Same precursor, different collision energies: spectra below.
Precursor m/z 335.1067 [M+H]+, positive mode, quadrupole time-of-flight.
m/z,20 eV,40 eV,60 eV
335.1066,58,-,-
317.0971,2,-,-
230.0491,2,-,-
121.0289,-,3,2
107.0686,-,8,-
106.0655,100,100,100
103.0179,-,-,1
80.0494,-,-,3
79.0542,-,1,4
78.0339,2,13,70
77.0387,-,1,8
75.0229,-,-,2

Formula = C16H18N2O4S
Smiles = CCOC(=O)c1cccc(S(=O)(=O)NC(C)c2ccccn2)c1
